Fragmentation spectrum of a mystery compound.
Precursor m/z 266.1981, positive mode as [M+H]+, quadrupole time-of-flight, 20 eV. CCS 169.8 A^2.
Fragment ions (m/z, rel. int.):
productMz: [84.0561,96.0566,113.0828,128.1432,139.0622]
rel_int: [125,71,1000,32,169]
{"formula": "C13H23N5O", "smiles": "CC1CC(C)CC(NC(=O)NCc2ncnn2C)C1"}
